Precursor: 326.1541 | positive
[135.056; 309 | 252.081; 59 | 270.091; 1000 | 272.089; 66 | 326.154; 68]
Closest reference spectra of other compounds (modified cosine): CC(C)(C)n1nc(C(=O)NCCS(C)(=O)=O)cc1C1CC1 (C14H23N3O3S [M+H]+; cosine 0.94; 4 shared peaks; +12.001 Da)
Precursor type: [M+H]+
Possible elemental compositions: C13H17F2N7O (+1.7 ppm), C15H23N3O3S (+2.5 ppm), C13H28NO4PS (-2.6 ppm), C11H23N3O8 (-5.2 ppm), C15H20FN3O4 (+9.3 ppm); 36 CHNOPSFCl formulas within 10 ppm
Empirical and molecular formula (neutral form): C15H23N3O3S
Which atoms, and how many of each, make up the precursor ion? C15H24N3O3S+
In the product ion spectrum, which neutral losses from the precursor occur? C4H8 (butene) to 270.091
Anyone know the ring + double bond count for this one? 6
Write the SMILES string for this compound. CC(C)(C)n1nc(C2CC2)cc1C(=O)NC1CCS(=O)(=O)C1
Instrument: Bruker timsTOF Pro 2
Which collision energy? 20 eV
Collision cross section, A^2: 181.9
